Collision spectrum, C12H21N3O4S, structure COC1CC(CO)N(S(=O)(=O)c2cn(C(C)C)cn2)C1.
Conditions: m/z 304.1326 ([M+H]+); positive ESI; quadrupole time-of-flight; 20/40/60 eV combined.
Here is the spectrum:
tall, > 30 %: 304.1333 [C12H22N3O4S+]
medium, 5–30 %: 80.0509 [C5H6N+], 82.0666 [C5H8N+], 130.9921 [C3H3N2O2S+], 157.0439 [C6H9N2OS+], 159.0594, 173.0388 [C6H9N2O2S+], 254.0964 [C11H16N3O2S+], 272.1074 [C11H18N3O3S+]
short, ≤ 5 %: 87.0023 [C2H3N2S+], 100.0766 [C5H10NO+], 109.0767 [C6H9N2+], 111.0926 [C6H11N2+], 114.9969 [C3H3N2OS+], 141.0490, 149.0023, 191.0492, 286.1227 [C12H20N3O3S+]
